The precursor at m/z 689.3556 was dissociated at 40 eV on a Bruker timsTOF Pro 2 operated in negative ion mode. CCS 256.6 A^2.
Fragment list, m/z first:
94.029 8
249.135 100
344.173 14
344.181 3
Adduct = [2M-H]-
Neutral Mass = 345.1801
Formula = C17H23N5O3
Precursor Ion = C34H45N10O6-
Fragments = 344.173 C17H22N5O3-, 249.135 C12H17N4O2-, 94.029 C5H4NO-
Groups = amide, pyridine, morpholine
Smiles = CCCc1n[nH]c(C2CN(C(=O)CCn3ccccc3=O)CCO2)n1
